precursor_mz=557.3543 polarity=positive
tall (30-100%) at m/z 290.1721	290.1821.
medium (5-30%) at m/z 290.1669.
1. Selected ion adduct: [2M+Na]+
2. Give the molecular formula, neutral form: C15H25NO3
3. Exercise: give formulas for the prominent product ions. 290.1721 C15H25NNaO3+
4. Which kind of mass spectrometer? Bruker timsTOF Pro 2
5. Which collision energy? 40 eV
6. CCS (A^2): 236.8
